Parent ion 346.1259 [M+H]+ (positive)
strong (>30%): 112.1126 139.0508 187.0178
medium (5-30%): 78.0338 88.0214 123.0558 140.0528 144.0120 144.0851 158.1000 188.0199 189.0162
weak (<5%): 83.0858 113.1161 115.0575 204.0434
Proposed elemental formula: C14H23N3O3S2. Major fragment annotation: 144.0120 C5H6NO2S+; 123.0558 C6H7N2O+; 112.1126 C7H14N+. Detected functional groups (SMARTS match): amide, sulfonamide, thioether. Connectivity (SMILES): CCC1(CC)CN(S(=O)(=O)c2cc(C(N)=O)n(C)c2)CCS1. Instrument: Bruker timsTOF Pro 2. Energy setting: 40 eV. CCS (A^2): 178.4.
